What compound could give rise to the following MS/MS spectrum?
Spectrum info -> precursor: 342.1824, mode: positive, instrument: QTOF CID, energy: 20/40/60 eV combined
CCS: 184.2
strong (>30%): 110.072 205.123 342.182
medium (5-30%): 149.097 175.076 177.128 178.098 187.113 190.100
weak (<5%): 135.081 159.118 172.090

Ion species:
[M+H]+
Write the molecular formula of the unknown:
C19H23N3O3
Annotation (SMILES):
Cc1c(C)c2c(c(C)c1O)CCC(C)(C(=O)N1CCn3nccc31)O2
